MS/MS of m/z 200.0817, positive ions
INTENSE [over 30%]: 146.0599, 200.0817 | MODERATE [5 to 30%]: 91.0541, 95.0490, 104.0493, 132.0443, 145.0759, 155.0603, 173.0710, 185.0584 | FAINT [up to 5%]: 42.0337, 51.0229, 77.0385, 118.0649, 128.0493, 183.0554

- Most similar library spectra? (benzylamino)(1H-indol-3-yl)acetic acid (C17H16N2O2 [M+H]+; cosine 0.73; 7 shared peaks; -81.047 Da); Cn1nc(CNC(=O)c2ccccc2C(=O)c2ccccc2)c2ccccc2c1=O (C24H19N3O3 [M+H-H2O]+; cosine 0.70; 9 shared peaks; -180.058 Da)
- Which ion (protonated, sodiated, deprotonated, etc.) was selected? [M+H-H2O]+
- What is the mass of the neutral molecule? 217.0851
- Possible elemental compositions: C11H11N3O2 (-0.6 ppm), C8H15ClF3N (+2.2 ppm), C6H12ClN7 (+3.3 ppm), C6H14F3N3S (-4.9 ppm)
- State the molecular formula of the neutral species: C11H11N3O2
- Which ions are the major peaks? 185.0584 C10H7N3O+, 183.0554 C11H7N2O+, 155.0603 C10H7N2+
- Substructure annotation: carboxylic acid; aniline nitrogen; benzene ring; pyrazole
- What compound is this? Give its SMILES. Cn1cc(Nc2ccccc2)c(C(=O)O)n1
- Instrument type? Orbitrap ID-X, MSn scans merged into one pseudo-MS2
- Energy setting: NCE 20/40/45/60 merged
